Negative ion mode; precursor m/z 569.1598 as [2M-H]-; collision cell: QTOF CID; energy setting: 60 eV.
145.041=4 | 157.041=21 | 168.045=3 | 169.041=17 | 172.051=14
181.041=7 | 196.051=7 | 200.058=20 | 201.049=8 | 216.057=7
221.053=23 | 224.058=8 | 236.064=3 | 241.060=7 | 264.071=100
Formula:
C11H10F3N5O
Suggested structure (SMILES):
O=C(CC(F)(F)F)Nc1cccc(Cc2nn[nH]n2)c1
Compound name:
3,3,3-trifluoro-N-{3-[(2H-1,2,3,4-tetrazol-5-yl)methyl]phenyl}propanamide
